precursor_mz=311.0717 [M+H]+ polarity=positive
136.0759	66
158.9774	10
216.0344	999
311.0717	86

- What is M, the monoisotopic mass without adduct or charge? 310.0640
- Formulas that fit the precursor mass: C10H13ClF2N4O3 (0.0 ppm), C15H16Cl2N2O (+1.5 ppm), C12H15N4O2PS (-2.9 ppm), C8H12F2N6O3S (-5.0 ppm); 36 CHNOPSFCl formulas within 5 ppm
- Empirical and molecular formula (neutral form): C15H16Cl2N2O
- Fragment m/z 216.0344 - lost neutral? C5H5NO
- What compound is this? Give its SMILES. Clc1cccc(CNCCCOc2ccccn2)c1Cl
- Instrument: Orbitrap ID-X
- Energy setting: NCE 15%
